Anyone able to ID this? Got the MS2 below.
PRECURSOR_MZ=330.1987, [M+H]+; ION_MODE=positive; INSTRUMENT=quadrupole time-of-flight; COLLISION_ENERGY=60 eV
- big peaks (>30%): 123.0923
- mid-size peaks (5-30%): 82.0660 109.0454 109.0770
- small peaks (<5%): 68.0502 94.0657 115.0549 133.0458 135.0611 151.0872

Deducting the [M+H]+ adduct from the precursor gives 330.1987 - 1.0073 = 329.1914 Da.
24 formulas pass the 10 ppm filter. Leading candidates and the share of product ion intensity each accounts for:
C16H25F2N3O2 -0.2 ppm, 98%
C19H24FN3O +3.3 ppm, 100%
C12H21F2N9 +8.0 ppm, 100%
C14H27N5O2S +8.7 ppm, 98%
Tie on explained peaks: C19H24FN3O vs C12H21F2N9. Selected C19H24FN3O at +3.3 ppm, RDBE 9.
Explaining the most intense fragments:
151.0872 C8H11N2O+, loss of C11H14FN
109.0454 C7H6F+, loss of C12H19N3O; fluorobenzyl
82.0660 C5H8N+, loss of C14H17FN2O
Structural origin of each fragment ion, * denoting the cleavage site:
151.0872 *C(=O)Cc1c(C)nn(C)c1C
109.0454 *Cc1cccc(F)c1
82.0660 *CC1CCCN1*
Formula C19H24FN3O - structure Cc1nn(C)c(C)c1CC(=O)N1CCCC1Cc1cccc(F)c1.
